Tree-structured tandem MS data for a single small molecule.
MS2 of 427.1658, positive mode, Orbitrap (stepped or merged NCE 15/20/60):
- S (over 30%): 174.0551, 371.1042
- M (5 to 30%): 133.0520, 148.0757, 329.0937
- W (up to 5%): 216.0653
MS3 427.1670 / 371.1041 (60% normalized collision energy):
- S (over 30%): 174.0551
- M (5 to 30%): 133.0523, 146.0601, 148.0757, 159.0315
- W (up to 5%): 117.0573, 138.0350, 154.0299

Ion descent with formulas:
C23H24FN2O5+, minus C4H8 gives C19H16FN2O5+
Q: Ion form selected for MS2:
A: [M+H]+
Q: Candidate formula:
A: C23H23FN2O5
Q: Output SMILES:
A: COc1ccc2c(c1)c(C(=O)Nc1cc(C(=O)OC(C)(C)C)ccc1F)cn2C(C)=O
Q: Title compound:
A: CBP/p300-IN-1
